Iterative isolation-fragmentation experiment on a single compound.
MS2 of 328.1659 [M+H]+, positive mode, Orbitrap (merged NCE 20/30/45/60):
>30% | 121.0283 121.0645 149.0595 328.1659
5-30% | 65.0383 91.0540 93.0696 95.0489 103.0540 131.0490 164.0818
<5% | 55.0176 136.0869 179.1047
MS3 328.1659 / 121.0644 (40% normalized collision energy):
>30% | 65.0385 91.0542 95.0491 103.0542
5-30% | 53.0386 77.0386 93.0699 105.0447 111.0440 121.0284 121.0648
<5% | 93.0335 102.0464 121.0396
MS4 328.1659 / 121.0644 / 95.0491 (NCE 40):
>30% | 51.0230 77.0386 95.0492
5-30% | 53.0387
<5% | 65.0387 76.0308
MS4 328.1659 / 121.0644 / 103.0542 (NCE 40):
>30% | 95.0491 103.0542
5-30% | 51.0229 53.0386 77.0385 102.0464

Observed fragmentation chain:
C18H22N3O3+, minus C10H13N3O2 gives C8H9O+, minus C2H2 gives C6H7O+
C18H22N3O3+, minus C10H13N3O2 gives C8H9O+, minus H2O gives C8H7+
Q: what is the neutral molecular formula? C18H21N3O3
Tentative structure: CCOc1ccccc1C(=O)N1CCN(C)c2nc(OC)ccc21
